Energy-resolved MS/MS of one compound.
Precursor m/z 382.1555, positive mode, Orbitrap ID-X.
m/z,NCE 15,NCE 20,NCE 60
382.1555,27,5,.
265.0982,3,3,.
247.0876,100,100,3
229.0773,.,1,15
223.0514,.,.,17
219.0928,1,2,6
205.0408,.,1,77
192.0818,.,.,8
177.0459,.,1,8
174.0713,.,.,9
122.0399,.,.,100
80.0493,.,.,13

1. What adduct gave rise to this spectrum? [M+H]+
2. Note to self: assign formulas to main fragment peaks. 247.0876 C13H12FN2O2+, 229.0773 C13H10FN2O+, 205.0408 C10H6FN2O2+
3. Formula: C21H20FN3O3
4. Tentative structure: c1(NC(=O)c2nn(-c3ccc(F)cc3)cc2OCCC)cccc(C(C)=O)c1
